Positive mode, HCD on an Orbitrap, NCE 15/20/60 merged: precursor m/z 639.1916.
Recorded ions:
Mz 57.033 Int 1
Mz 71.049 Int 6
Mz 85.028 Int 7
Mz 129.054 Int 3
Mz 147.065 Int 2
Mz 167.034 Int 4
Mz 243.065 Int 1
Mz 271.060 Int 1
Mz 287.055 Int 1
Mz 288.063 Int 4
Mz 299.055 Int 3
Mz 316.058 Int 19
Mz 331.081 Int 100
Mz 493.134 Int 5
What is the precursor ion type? [M+H]+. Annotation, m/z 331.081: C17H15O7+. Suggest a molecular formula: C29H34O16. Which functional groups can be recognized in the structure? phenol, alcohol, methoxy, glycoside, benzene ring. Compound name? Ombuoside. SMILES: COc1cc(O)c2c(=O)c(OC3OC(COC4OC(C)C(O)C(O)C4O)C(O)C(O)C3O)c(-c3ccc(OC)c(O)c3)oc2c1.
